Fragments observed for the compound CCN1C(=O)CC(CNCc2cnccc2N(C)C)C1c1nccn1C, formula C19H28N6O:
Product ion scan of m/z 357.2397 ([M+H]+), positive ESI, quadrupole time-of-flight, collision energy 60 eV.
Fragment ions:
Major [> 30 %]	135.092
Moderate [5–30 %]	92.049, 119.061, 65.039, 108.081
Minor [≤ 5 %]	94.065, 120.069, 133.076, 118.066, 107.072, 109.039
CCS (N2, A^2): 185.5
